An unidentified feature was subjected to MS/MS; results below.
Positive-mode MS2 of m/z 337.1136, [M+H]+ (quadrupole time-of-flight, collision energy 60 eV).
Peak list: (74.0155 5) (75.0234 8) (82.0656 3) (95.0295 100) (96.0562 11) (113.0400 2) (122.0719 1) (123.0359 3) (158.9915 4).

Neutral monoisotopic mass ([M+H]+): 337.1136 - 1.0073 = 336.1063 Da
formula_candidates=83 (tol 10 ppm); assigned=C15H17FN4O2S; error=+2.1 ppm; rdbe=9
Reading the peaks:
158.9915 C6H4FO2S+, loss of C9H14N4
95.0295 C6H4F+, loss of C9H14N4O2S
75.0234 C6H3+, loss of C9H15FN4O2S
Thus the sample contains N-[1-(3-fluorobenzenesulfonyl)piperidin-4-yl]pyridazin-3-amine (C15H17FN4O2S), drawn as c1ccnnc1NC1CCN(S(=O)(=O)c2cccc(F)c2)CC1.
